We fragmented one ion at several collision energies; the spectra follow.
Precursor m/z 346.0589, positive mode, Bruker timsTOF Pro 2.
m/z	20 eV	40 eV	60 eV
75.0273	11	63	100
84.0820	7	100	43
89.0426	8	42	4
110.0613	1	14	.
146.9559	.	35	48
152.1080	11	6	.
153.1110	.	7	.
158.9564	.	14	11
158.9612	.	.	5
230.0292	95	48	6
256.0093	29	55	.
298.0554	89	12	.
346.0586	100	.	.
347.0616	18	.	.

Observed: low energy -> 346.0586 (C13H21BrN3OS+) base peak; high energy -> 75.0273 (C3H7S+) base peak.
ADDUCT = [M+H]+
FRAGMENTS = 298.0554 C12H17BrN3O+, 256.0093 C9H11BrN3O+, 230.0292 C8H13BrN3+, 158.9564 C4H4BrN2+, 152.1080 C9H14NO+, 146.9559 C3H4BrN2+, 110.0613 C6H8NO+, 89.0426 C4H9S+
FORMULA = C13H20BrN3OS
SMILES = CSC(C)CC(=O)N1CCC(n2cc(Br)cn2)CC1
